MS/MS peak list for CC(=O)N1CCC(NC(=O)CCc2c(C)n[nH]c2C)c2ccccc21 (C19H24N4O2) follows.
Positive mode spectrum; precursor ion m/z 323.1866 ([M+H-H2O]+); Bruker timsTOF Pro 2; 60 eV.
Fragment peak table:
112.0761 39
119.0613 65
121.0765 37
135.0922 39
162.1032 64
206.1297 100
231.1246 47
